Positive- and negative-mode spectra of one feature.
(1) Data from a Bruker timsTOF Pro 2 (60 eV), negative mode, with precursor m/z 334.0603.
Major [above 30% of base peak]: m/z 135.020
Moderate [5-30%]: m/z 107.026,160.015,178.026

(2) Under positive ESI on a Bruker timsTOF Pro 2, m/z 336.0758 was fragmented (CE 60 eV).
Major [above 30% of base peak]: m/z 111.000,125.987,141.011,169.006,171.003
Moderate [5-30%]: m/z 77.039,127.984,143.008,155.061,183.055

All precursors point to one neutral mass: 335.0676 from 334.0603 as [M-H]-; 335.0685 from 336.0758 as [M+H]+.
1. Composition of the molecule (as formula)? C15H14ClN3O4
2. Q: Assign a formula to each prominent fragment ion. from the [M-H]- precursor, 178.026 C7H4N3O3-; 160.015 C7H2N3O2-; 135.020 C6H3N2O2-; 107.026 C5H3N2O-
3. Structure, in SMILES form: COc1cc(Cl)cc(C(=O)Nc2cnc(OC)c(C(N)=O)c2)c1
4. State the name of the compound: 5-(3-chloro-5-methoxybenzamido)-2-methoxypyridine-3-carboxamide
